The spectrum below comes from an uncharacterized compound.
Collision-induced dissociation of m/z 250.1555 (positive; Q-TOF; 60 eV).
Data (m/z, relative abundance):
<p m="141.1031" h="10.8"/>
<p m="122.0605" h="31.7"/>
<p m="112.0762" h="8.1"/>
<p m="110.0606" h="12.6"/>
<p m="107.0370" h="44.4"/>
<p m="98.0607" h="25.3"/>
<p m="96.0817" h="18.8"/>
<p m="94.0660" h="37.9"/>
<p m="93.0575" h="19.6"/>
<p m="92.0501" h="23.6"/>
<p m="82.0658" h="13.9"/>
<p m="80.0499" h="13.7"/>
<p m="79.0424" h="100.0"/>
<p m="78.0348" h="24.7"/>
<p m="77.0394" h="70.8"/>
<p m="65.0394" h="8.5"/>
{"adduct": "[M+H]+", "neutral_mass": "249.1477", "formula": "C13H19N3O2", "rdbe": "6", "smiles": "NC(=O)C1CCN(Cc2cccc(OC)n2)CC1", "name": "1-[(6-methoxypyridin-2-yl)methyl]piperidine-4-carboxamide"}
